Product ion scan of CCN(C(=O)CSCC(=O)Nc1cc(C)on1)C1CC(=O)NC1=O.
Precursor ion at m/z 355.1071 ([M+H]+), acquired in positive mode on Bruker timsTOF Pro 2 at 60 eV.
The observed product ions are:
70.0288:15[C3H4NO+] 74.0059:6[C2H4NS+] 84.0448:33[C4H6NO+] 85.0401:30[C3H5N2O+] 98.0240:94[C4H4NO2+] 99.0551:30[C4H7N2O+] 101.0708:7[C4H9N2O+] 111.0557:79[C5H7N2O+] 113.0713:29[C5H9N2O+] 127.0508:57[C5H7N2O2+] 141.0668:14[C6H9N2O2+] 155.0820:100[C7H11N2O2+]
CCS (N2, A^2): 175.7
